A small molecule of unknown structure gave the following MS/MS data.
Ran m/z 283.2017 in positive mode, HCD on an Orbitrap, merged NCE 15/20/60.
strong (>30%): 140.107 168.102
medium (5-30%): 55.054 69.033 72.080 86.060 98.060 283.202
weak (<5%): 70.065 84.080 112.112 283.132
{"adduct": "[M+H]+", "formula": "C15H26N2O3", "smiles": "CC(C)C(C(=O)NC1CCC(O)CC1)N1CCCC1=O"}
